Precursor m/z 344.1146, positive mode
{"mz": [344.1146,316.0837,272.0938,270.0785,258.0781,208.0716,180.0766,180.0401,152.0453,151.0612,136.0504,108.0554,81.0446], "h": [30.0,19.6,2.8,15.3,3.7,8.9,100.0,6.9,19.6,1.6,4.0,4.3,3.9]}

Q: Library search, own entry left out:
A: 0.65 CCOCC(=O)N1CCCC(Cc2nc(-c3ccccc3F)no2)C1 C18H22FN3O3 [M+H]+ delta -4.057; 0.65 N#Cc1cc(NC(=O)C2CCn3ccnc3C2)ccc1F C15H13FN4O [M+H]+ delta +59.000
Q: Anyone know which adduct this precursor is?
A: [M+H]+
Q: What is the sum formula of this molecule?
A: C16H14FN5O3
Q: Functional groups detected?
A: ester, benzene ring, pyrimidine, aryl fluoride
Q: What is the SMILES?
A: CCOC(=O)CNc1ncncc1-c1nc(-c2ccccc2F)no1
Q: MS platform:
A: Orbitrap ID-X
Q: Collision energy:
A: 30% (normalized)
